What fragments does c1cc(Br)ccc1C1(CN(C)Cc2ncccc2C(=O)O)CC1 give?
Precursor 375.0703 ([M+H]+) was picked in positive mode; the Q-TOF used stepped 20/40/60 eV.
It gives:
80.050;5% [C5H6N+] 92.050;5% [C6H6N+] 102.047;43% 108.045;5% [C6H6NO+] 115.055;24% [C9H7+]
120.045;2% [C7H6NO+] 123.092;3% [C7H11N2+] 124.040;21% [C6H6NO2+] 127.055;3% [C10H7+] 128.062;9% [C10H8+]
129.070;52% [C10H9+] 130.078;80% [C10H10+] 136.040;26% [C7H6NO2+] 149.072;5% [C8H9N2O+] 167.082;55% [C8H11N2O2+]
168.965;8% [C7H6Br+] 180.965;91% [C8H6Br+] 208.997;30% [C10H10Br+] 375.071;100% [C18H20BrN2O2+]
